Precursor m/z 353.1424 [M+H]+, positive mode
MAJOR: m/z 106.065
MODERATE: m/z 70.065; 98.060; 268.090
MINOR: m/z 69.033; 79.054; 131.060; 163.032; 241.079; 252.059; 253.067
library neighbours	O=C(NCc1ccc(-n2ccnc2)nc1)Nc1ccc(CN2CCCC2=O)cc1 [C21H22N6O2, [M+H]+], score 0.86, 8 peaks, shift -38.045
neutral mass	352.1358
formula	C19H20N4OS
precursor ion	C19H21N4OS+
fragments	268.090 C15H14N3S+; 163.032 C8H7N2S+; 106.065 C7H8N+; 98.060 C5H8NO+; 70.065 C4H8N+
smiles	CCc1cc2c(Nc3ccc(CN4CCCC4=O)cc3)ncnc2s1
instrument	Orbitrap ID-X
collision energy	NCE 60
